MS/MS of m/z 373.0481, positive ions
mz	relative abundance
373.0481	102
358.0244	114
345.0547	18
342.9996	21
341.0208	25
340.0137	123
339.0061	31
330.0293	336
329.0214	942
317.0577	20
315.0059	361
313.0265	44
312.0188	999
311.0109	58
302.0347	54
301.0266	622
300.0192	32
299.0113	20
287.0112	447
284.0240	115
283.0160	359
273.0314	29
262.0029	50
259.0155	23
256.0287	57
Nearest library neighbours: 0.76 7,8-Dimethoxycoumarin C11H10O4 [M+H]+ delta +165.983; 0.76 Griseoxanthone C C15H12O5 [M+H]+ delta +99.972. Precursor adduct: [M+H]+. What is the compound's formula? C19H13ClO6. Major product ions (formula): 340.0137 C18H9ClO5+, 330.0293 C17H11ClO5+, 329.0214 C17H10ClO5+, 315.0059 C16H8ClO5+, 312.0188 C17H9ClO4+, 301.0266 C16H10ClO4+, 287.0112 C15H8ClO4+, 283.0160 C16H8ClO3+. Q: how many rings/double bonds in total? 13. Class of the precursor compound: Organoheterocyclic compounds > Benzopyrans > 1-benzopyrans. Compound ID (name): Austocystin A. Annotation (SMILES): COc1c(Cl)ccc2oc3cc4c(c(OC)c3c(=O)c12)C1C=COC1O4. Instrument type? Orbitrap ID-X. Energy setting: NCE 45.
